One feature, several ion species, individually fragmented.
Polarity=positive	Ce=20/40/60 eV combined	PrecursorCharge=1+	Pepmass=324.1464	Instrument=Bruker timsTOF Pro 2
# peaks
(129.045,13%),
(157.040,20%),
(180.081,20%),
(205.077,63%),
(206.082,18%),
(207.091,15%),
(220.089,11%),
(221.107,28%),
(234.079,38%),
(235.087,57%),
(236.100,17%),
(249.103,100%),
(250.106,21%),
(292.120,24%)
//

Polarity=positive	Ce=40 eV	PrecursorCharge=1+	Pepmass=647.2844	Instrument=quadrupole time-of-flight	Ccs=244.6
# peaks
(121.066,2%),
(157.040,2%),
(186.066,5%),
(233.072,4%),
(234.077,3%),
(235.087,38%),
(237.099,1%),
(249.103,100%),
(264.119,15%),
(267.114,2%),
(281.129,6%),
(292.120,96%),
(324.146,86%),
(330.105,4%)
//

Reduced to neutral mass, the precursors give 323.1391 from 324.1464 as [M+H]+, 323.1386 from 647.2844 as [2M+H]+.
Molecular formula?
C17H17N5O2
What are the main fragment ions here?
from the [M+H]+ precursor, 292.120 C16H14N5O+; 180.081 C13H10N+
What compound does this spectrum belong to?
2-methoxy-N-[3-(1-methyl-1H-1,2,3,4-tetrazol-5-yl)phenyl]-2-phenylacetamide
Structure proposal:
COC(C(=O)Nc1cccc(-c2nnnn2C)c1)c1ccccc1
